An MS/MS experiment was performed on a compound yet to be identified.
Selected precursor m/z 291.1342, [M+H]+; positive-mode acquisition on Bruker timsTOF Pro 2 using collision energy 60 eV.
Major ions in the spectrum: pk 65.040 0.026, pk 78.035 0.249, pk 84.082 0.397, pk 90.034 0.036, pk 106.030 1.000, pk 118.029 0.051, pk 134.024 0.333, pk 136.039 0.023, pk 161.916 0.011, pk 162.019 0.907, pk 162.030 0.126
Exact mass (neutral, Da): 290.1267
Label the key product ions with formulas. 162.019 C8H4NO3+; 106.030 C6H4NO+; 84.082 C5H10N+
Annotation, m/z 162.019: C8H4NO3+
Identify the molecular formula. C15H18N2O4
Calculate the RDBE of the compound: 8
Structural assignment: CCOC1CCCC1NC(=O)c1cccc2oc(=O)[nH]c12
